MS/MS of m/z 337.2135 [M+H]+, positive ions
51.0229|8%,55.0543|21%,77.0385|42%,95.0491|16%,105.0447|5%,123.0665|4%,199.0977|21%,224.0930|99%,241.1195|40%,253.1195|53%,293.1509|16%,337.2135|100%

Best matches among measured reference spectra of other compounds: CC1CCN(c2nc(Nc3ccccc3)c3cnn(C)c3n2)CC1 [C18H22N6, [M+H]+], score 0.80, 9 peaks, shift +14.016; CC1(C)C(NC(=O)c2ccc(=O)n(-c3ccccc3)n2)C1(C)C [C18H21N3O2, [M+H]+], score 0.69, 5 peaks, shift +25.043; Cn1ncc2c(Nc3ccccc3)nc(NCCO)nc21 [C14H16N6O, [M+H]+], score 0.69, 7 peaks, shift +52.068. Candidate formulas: C19H24N6 (-0.1 ppm), C11H25F5N6 (+0.4 ppm), C21H27F3 (-0.8 ppm), C18H28F4O (-4.2 ppm), C16H30F2N2OS (+4.6 ppm); 13 CHNOPSFCl formulas within 5 ppm. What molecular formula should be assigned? C19H24N6. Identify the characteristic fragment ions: 77.0385 = phenyl. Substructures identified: aniline nitrogen; benzene ring; piperidine; pyrazole; pyrimidine. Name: 6-(3,5-dimethylpiperidin-1-yl)-1-methyl-N-phenyl-1H-pyrazolo(3,4-d)pyrimidin-4-amine. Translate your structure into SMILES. CC1CC(C)CN(c2nc(Nc3ccccc3)c3cnn(C)c3n2)C1. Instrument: Orbitrap ID-X, MSn scans merged into one pseudo-MS2. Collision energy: stepped or merged NCE 20/40/60.
